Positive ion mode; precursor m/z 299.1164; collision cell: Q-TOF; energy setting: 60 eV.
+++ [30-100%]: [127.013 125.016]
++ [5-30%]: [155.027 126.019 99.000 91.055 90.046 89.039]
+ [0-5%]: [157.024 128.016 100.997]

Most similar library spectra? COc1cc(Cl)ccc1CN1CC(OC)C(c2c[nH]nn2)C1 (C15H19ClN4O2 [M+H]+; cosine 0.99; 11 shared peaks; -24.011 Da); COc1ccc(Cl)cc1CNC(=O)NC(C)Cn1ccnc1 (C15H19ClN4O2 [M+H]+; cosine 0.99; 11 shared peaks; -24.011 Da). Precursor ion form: [M+H]+. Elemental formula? C14H19ClN2O3. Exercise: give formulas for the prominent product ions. 125.016 C7H6Cl+, 99.000 C5H4Cl+, 89.039 C7H5+. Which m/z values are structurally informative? 125.016 = chlorobenzyl. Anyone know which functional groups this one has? amide; benzene ring; aryl chloride. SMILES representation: CCNC(=O)C(C)NC(=O)COc1ccc(Cl)cc1C. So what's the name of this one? 2-[2-(4-chloro-2-methylphenoxy)acetamido]-N-ethylpropanamide.
